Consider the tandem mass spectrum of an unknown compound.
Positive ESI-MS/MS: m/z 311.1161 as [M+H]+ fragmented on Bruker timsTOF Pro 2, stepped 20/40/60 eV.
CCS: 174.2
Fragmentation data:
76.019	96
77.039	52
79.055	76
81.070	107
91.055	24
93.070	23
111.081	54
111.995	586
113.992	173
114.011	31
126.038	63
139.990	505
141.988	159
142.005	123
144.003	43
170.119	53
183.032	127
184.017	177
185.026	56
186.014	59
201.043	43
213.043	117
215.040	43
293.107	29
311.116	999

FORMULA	C15H19ClN2O3
SMILES	C12(CCOCC1)COCCN(C(=O)c1cncc(Cl)c1)C2
